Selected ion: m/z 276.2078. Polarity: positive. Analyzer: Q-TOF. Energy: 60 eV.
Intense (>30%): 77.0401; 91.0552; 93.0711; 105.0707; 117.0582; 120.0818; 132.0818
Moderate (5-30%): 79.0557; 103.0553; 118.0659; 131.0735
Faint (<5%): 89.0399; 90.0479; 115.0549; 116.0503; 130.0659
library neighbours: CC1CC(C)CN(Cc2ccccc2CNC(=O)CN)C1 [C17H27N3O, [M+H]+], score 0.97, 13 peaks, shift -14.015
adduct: [M+H]+
candidate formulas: C13H26FN3O2 (-1.4 ppm), C16H25N3O (+2.8 ppm), C15H30ClNO (-3.9 ppm); 6 CHNOPSFCl formulas within 10 ppm
formula: C16H25N3O
precursor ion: C16H26N3O+
fragments: 132.0818 C9H10N+, 120.0818 C8H10N+, 118.0659 C8H8N+, 117.0582 C8H7N+, 105.0707 C8H9+, 93.0711 C7H9+, 91.0552 C7H7+, 77.0401 C6H5+
smiles: CC1CCCN(Cc2ccccc2CNC(=O)CN)C1
name: 2-amino-N-({2-[(3-methylpiperidin-1-yl)methyl]phenyl}methyl)acetamide
